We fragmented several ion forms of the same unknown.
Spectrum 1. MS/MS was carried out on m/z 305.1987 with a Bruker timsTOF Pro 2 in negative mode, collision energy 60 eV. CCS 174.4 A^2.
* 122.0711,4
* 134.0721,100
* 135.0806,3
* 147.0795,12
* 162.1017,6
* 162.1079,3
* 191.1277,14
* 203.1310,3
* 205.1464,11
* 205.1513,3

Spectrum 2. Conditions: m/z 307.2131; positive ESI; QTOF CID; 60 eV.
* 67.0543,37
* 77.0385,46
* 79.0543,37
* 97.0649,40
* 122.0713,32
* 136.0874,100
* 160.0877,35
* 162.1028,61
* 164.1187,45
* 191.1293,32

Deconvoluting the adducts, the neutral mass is 306.2060 from 305.1987 as [M-H]-, 306.2058 from 307.2131 as [M+H]+.
Elemental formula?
C16H26N4O2
Elucidated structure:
C1CC(O)(CN2CCCC(c3n[nH]c(C4CC4)n3)C2)CCO1
